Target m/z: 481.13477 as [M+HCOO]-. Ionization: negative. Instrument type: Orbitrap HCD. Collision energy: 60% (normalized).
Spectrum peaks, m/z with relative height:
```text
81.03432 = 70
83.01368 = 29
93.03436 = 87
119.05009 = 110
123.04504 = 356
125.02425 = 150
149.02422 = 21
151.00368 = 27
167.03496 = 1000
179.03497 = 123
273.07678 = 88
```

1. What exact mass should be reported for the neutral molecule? 436.1369
2. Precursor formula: C22H25O12-
3. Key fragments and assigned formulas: 179.03497 C9H7O4-, 167.03496 C8H7O4-, 125.02425 C6H5O3-, 123.04504 C7H7O2-, 119.05009 C8H7O-
4. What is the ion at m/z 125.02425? C6H5O3-
5. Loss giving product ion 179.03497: C13H18O8
6. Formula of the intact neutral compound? C21H24O10
7. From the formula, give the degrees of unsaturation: 10
8. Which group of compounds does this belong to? Phenylpropanoids and polyketides > Flavonoids > Flavonoid glycosides
9. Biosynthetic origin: Shikimates and Phenylpropanoids / Flavonoids
10. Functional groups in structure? ketone, phenol, alcohol, glycoside, benzene ring
11. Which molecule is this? Phlorizin
12. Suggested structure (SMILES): O=C(CCc1ccc(O)cc1)c1c(O)cc(O)cc1OC1OC(CO)C(O)C(O)C1O
